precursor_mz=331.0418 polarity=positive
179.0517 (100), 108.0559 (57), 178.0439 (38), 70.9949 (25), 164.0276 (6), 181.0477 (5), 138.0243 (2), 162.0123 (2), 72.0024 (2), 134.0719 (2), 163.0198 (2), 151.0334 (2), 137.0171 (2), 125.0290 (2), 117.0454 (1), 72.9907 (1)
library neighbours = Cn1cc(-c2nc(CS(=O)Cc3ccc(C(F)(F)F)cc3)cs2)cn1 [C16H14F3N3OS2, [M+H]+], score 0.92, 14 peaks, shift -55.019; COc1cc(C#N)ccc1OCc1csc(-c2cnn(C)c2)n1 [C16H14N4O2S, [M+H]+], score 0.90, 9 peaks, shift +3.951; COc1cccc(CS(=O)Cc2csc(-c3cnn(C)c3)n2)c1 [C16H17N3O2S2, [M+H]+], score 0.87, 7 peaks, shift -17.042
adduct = [M+H]+
candidate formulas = C9H16Cl2F4N2S (-0.6 ppm), C15H11ClN4OS (+1.0 ppm), C13H15O6PS (+5.5 ppm), C15H8ClFN4O2 (+7.7 ppm); 112 CHNOPSFCl formulas within 10 ppm
formula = C15H11ClN4OS
precursor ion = C15H12ClN4OS+
fragments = 178.0439 C8H8N3S+; 164.0276 C7H6N3S+
smiles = C(Oc1ccc(C#N)cc1Cl)c1csc(-c2cnn(C)c2)n1
instrument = Bruker timsTOF Pro 2
collision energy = 40 eV
ccs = 176.7
